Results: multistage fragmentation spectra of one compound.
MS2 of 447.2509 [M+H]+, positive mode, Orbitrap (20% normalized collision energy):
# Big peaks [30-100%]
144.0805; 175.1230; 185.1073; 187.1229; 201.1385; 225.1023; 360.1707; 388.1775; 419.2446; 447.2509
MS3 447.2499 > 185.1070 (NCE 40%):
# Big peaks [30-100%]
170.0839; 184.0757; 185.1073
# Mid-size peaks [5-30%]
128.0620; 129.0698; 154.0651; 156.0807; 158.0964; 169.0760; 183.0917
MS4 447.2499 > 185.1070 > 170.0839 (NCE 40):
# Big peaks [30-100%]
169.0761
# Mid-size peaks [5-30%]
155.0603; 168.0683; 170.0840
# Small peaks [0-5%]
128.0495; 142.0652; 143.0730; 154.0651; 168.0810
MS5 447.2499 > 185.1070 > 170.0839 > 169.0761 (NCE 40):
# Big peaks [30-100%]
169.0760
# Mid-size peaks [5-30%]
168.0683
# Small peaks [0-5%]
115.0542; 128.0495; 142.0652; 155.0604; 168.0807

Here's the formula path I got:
C25H31N6O2+ -(C13H18N4O2)-> C12H13N2+ -(CH3)-> C11H10N2+ -(H)-> C11H9N2+
Provide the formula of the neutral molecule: C25H30N6O2. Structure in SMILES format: Cc1cc(C(=O)NC(C)C)ccc1NC(=O)c1nnn(-c2cccc3c2CCN(C)C3)c1C.
